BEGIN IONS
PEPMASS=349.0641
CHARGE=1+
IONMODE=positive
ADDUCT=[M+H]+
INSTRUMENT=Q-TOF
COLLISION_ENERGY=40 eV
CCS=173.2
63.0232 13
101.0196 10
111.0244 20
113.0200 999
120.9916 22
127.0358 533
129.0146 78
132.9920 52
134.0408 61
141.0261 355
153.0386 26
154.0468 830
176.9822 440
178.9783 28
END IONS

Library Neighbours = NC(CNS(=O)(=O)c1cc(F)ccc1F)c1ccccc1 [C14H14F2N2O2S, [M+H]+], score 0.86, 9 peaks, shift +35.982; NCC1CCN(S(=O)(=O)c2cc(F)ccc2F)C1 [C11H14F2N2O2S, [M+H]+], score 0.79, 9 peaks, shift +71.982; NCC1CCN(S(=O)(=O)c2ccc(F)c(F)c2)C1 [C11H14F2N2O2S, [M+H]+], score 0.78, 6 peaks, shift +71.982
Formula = C14H12F4N2O2S
Smiles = c1(F)c(F)cccc1S(=O)(=O)NCC(N)c1ccc(F)cc1F
